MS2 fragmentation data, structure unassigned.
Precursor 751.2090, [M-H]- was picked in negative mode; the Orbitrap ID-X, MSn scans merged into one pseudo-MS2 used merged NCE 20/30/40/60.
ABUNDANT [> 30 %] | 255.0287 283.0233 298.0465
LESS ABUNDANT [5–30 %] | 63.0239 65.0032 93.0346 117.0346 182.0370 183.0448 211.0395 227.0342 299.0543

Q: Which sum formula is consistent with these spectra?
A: C34H40O19
Q: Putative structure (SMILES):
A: COc1cc(O)c2c(=O)c(OC3OC(COC(=O)CC(C)(O)CC(=O)O)C(OC4OC(C)C(O)C(O)C4O)C(O)C3O)c(-c3ccc(O)cc3)oc2c1
